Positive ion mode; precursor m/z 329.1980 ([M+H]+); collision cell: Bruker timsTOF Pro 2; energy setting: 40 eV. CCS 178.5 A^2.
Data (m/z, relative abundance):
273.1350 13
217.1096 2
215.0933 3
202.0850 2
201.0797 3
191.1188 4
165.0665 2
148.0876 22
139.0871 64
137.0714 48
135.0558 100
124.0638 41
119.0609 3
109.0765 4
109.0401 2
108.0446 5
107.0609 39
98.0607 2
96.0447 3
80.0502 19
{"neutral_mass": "328.1899", "precursor_ion": "C18H25N4O2+", "formula": "C18H24N4O2", "groups": "amide; methoxy; pyridine; pyrazole", "smiles": "c1(C(=O)N(C)c2ccc(OC)nc2)cnn(C(C)CC)c1C1CC1"}
